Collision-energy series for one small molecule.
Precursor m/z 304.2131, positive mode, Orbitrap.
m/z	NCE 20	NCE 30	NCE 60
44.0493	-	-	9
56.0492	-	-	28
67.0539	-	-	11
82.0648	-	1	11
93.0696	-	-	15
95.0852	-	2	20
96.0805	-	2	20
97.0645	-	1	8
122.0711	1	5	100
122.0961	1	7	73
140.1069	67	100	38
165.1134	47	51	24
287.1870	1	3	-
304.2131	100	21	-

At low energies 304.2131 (C16H26N5O+) dominates the spectrum; 122.0711 (C6H8N3+) does so at high energies.
Adduct	[M+H]+
Fragments	165.1134 C8H13N4+, 140.1069 C8H14NO+, 122.0961 C8H12N+, 122.0711 C6H8N3+, 96.0805 C6H10N+, 95.0852 C7H11+, 93.0696 C7H9+, 82.0648 C5H8N+
Formula	C16H25N5O
Smiles	N1(C(=O)CCC2CCNCC2)CCN(c2cnccn2)CC1
